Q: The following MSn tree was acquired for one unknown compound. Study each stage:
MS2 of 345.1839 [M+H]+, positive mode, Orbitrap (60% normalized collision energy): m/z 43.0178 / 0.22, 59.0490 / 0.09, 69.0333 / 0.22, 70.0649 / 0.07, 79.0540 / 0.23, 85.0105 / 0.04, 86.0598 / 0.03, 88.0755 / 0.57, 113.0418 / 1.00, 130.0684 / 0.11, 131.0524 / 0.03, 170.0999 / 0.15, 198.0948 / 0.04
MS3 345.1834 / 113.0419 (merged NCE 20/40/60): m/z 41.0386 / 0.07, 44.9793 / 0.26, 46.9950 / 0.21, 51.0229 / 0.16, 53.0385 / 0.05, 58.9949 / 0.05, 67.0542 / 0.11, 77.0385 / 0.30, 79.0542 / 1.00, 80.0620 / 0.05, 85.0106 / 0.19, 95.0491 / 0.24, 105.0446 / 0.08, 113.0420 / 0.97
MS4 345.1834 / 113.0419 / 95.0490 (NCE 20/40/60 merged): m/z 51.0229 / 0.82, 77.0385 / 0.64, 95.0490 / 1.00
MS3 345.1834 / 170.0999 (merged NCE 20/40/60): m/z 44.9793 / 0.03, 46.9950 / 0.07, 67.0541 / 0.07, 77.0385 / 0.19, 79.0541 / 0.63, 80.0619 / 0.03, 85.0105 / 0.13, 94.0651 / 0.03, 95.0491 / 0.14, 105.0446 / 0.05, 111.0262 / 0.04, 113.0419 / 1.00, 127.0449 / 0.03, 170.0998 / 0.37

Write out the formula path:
C16H29N2O4S+, minus C10H20N2O4 gives C6H9S+
C16H29N2O4S+, minus C7H13NO4 gives C9H16NS+
- Elemental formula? C16H28N2O4S
- Predicted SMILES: CC(=O)OC(C)(C)C(=O)NCC1(N2CCOCC2)CCSCC1
